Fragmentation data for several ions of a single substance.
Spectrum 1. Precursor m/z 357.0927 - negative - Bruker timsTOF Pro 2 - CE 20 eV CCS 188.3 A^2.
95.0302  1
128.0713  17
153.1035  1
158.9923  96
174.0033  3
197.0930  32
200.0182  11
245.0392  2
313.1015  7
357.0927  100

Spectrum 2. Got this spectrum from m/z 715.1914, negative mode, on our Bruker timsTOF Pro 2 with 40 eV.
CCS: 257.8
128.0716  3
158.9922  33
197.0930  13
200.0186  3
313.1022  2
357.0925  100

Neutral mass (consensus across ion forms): 358.1000 from 357.0927 as [M-H]-, 358.0993 from 715.1914 as [2M-H]-
Empirical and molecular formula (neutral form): C15H19FN2O5S
Which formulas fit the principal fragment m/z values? from the [2M-H]- precursor, 357.0925 C15H18FN2O5S-; 158.9922 C6H4FO2S-
Inferred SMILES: CC(NS(=O)(=O)c1ccc(F)cc1)C(=O)NC1(C(=O)O)CCCC1
